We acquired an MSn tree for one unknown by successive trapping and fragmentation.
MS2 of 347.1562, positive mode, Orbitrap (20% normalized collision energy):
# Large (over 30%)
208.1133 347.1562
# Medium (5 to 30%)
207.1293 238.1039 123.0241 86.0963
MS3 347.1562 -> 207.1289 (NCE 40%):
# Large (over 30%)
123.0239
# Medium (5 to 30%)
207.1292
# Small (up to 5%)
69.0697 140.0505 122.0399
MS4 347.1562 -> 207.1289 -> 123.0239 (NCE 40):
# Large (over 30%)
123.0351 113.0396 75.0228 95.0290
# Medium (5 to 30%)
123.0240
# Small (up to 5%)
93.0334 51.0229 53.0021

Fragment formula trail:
C19H21F2N2O2+ -(C7H5FO2)-> C12H16FN2+
Adduct: [M+H]+
Formula: C19H20F2N2O2
Smiles: CC(C)(CNC(=O)c1ccccc1F)CNC(=O)c1ccccc1F
Name: 2-fluoro-N-{3-[(2-fluorobenzoyl)amino]-2,2-dimethylpropyl}benzamide
